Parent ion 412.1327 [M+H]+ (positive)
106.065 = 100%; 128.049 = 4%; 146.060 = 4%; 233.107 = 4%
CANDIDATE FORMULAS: C21H21N3O4S (+0.4 ppm), C16H28Cl2N3O3P (+2.2 ppm), C15H24Cl2F5N3 (-3.2 ppm), C13H25F4N3O3S2 (-4.7 ppm); 90 CHNOPSFCl formulas within 5 ppm
FORMULA: C21H21N3O4S
FRAGMENTS: 146.060 C9H8NO+, 106.065 C7H8N+
SMILES: O=C(Cc1ccc(NS(=O)(=O)c2cccc3cccnc23)cc1)N1CCOCC1
INSTRUMENT: Orbitrap ID-X
COLLISION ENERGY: 60% (normalized)
